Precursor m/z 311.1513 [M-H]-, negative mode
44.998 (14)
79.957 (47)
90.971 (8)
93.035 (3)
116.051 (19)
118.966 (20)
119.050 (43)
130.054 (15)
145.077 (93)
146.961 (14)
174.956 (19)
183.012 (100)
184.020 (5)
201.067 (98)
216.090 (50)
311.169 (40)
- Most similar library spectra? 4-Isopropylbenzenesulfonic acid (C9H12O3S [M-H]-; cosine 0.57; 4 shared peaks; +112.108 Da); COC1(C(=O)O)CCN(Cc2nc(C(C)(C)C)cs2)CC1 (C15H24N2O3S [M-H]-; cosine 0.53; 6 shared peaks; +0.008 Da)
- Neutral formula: C17H20N4O2
- Note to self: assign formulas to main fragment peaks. 216.090 C12H12N2O2-; 201.067 C11H9N2O2-; 145.077 C9H9N2-
- Notes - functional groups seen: amide, benzene ring, indole, imidazole
- Structure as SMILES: CC(=O)Nc1c(OCc2cncn2C)n(C)c2c(C)cccc12
- Instrument: Orbitrap ID-X, MSn scans merged into one pseudo-MS2
- Collision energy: NCE 20/40/45/60 merged
